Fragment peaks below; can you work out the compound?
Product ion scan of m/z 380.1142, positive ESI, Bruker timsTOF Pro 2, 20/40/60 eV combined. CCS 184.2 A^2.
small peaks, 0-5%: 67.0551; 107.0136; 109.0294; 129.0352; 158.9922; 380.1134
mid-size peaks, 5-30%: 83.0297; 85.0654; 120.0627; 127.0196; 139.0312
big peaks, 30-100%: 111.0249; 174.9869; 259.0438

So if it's [M+H]+, the molecule itself is 380.1142 - 1.0073 = 379.1069 Da.
Mass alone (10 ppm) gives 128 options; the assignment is C16H20F3NO4S, error +1.1 ppm, RDBE 6.
Peak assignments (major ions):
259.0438 C11H12FO4S+, loss of C5H9F2N
120.0627 C5H8F2N+, loss of C11H13FO4S
85.0654 C5H9O+, loss of C11H12F3NO3S
The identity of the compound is O=S(=O)(c1ccc(OC2CCOCC2)c(F)c1)N(CC(F)F)C1CC1, formula C16H20F3NO4S.
Similar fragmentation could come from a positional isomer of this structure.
